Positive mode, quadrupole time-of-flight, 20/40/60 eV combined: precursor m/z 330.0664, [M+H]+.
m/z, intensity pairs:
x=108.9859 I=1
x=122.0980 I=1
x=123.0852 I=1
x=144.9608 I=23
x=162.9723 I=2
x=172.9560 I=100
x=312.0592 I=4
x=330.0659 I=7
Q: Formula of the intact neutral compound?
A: C15H17Cl2NO3
Q: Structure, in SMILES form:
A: O=C(O)CCC1CCCN(C(=O)c2ccc(Cl)cc2Cl)C1
Q: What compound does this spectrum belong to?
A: 3-[1-(2,4-dichlorobenzoyl)piperidin-3-yl]propanoic acid
